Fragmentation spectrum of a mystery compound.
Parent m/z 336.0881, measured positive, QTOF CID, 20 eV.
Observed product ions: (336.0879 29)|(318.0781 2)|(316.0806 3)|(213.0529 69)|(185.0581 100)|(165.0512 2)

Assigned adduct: [M+H]+. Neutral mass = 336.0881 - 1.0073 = 335.0808 Da.
Taking C14H16F3NO3S from the 84 candidates at 10 ppm (+1.6 ppm error, RDBE 6).
Fragment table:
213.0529 C11H8F3O+, loss of C3H9NO2S
185.0581 C10H8F3+, loss of C4H9NO3S
These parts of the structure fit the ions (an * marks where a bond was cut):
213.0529 *C(=O)C1(c2cccc(C(F)(F)F)c2)CC1
185.0581 *C1(c2cccc(C(F)(F)F)c2)CC1
What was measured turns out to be CS(=O)(=O)CCNC(=O)C1(c2cccc(C(F)(F)F)c2)CC1, i.e. C14H16F3NO3S.
